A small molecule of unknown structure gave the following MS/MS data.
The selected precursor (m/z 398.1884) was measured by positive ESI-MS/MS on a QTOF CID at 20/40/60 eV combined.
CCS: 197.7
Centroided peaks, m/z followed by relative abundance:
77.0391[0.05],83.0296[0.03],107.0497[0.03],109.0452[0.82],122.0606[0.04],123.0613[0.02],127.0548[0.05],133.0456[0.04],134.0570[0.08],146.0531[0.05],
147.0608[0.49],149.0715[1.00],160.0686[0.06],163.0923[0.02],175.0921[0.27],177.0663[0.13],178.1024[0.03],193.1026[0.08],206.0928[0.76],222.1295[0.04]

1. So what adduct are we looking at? [M+H]+
2. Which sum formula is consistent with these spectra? C22H24FN3O3
3. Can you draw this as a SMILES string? COc1ccc(-c2noc(CNC3(Cc4ccc(F)cc4)CCOCC3)n2)cc1
